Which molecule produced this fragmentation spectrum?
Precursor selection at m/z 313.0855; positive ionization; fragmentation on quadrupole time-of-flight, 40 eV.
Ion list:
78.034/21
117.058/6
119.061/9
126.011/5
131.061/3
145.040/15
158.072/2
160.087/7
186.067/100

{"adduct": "[M+H]+", "formula": "C16H13ClN4O", "smiles": "Cc1c(C(=O)Nc2ccccc2Cl)cnn1-c1ccccn1"}
